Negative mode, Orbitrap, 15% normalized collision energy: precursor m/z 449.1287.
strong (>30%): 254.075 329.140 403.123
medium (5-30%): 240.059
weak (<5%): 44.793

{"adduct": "[M+HCOO]-", "candidate_formulas": "C22H20N4O2S (-0.5 ppm), C15H25F4N2O2PS (-1.4 ppm), C19H18F2N4O4 (+2.2 ppm), C17H15F3N8O (-3.9 ppm); 83 CHNOPSFCl formulas within 5 ppm", "formula": "C22H20N4O2S", "smiles": "COc1ccc(NC(=O)CSc2cc(C)nc3c(-c4ccccc4)cnn23)cc1"}
